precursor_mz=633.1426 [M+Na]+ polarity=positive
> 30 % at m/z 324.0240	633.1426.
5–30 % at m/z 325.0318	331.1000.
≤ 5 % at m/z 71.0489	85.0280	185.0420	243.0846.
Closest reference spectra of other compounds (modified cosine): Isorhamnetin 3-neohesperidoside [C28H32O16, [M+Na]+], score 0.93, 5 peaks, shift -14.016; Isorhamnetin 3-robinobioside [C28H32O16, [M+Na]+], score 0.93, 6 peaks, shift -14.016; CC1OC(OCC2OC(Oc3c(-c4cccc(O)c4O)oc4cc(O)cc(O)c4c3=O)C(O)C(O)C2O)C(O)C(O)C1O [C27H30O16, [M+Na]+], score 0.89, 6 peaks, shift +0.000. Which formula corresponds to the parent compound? C27H30O16. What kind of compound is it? Phenylpropanoids and polyketides > Flavonoids > Flavonoid glycosides. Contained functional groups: phenol; alcohol; glycoside; benzene ring. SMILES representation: CC1OC(OCC2OC(Oc3c(-c4ccc(O)c(O)c4)oc4cc(O)cc(O)c4c3=O)C(O)C(O)C2O)C(O)C(O)C1O. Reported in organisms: Hypericum perforatum, Styphnolobium japonicum, Vitis vinifera, Ginkgo biloba, among others. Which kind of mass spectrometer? Orbitrap ID-X, MSn scans merged into one pseudo-MS2. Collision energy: stepped or merged NCE 20/40/45/60.
